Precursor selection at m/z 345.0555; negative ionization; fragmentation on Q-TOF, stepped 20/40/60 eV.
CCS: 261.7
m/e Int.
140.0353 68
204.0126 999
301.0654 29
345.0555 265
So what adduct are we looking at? [M-H]-
Q: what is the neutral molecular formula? C16H14N2O5S
What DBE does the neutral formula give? 11
Translate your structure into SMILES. O=C(NC(C(=O)O)C1CC1)c1cnc(-c2ccc3c(c2)OCO3)s1
